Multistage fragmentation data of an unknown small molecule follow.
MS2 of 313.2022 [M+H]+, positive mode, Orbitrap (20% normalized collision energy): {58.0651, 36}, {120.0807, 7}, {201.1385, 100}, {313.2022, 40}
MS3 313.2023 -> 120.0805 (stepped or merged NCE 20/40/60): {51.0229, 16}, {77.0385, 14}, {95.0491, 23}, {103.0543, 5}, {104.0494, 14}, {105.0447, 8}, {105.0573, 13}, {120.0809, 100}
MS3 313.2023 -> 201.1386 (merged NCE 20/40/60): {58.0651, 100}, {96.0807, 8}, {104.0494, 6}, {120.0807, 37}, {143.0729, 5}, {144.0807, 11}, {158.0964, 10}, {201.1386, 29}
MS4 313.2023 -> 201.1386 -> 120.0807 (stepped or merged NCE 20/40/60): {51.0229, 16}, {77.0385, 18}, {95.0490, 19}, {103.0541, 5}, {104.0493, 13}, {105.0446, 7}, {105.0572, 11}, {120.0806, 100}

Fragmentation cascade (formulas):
C18H25N4O+ -(C10H15N3O)-> C8H10N+
C18H25N4O+ -(C5H8N2O)-> C13H17N2+ -(C5H7N)-> C8H10N+
Which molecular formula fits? C18H24N4O. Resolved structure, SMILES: c1cccc(N2CC3CN(Cc4nc(C(C)C)no4)CC3C2)c1.
